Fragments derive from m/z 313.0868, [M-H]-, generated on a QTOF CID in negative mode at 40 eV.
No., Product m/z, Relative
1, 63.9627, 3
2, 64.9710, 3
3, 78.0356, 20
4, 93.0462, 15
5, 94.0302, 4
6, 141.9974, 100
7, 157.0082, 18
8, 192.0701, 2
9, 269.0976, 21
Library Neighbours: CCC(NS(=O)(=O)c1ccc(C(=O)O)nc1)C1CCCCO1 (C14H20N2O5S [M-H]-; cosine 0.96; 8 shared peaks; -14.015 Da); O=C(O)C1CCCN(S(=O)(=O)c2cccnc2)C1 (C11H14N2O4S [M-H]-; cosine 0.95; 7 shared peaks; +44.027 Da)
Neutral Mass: 314.0936
Formula: C13H18N2O5S
Fragments: 269.0976 C12H17N2O3S-; 157.0082 C5H5N2O2S-; 141.9974 C5H4NO2S-; 94.0302 C5H4NO-; 78.0356 C5H4N-
Smiles: CCC(NS(=O)(=O)c1ccc(C(=O)O)nc1)C1CCCO1
